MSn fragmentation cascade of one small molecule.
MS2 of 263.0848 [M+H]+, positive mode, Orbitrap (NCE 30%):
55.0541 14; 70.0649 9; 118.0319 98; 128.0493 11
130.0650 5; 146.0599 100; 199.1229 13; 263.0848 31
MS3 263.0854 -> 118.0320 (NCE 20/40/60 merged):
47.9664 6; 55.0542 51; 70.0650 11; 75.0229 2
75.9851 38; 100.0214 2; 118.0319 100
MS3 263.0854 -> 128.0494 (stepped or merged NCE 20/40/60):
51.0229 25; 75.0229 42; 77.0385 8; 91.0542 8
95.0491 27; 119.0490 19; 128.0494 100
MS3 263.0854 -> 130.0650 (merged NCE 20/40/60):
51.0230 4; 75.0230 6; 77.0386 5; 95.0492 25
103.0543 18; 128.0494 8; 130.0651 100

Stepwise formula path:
C13H15N2O2S+ -(C9H7NO)-> C4H8NOS+
C13H15N2O2S+ -(C4H9NO2S)-> C9H6N+
C13H15N2O2S+ -(C4H7NO2S)-> C9H8N+
What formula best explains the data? C13H14N2O2S
Report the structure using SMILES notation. S(=O)(=O)(c1ccc2ccccc2n1)N1CCCC1
